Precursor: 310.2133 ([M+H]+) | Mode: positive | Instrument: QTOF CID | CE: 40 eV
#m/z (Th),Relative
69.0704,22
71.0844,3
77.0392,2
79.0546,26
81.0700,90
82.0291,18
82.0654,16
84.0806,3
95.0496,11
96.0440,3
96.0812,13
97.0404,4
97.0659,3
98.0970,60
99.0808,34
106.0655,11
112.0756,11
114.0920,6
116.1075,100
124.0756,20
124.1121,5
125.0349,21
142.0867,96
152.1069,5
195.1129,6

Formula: C16H27N3O3
Smiles: CCC(CC)c1cc(CNC(=O)N2CCC(CO)CC2)on1
Name: 4-(hydroxymethyl)-N-{[3-(pentan-3-yl)-1,2-oxazol-5-yl]methyl}piperidine-1-carboxamide
